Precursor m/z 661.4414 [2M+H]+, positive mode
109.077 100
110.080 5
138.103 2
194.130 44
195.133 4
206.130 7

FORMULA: C17H26N6O
PRECURSOR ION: C34H53N12O2+
SMILES: Cc1n[nH]c(C)c1CNCC1CCC(=O)N(C)C1c1cnn(C)c1
INSTRUMENT: Bruker timsTOF Pro 2
COLLISION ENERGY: 60 eV
CCS: 261.5
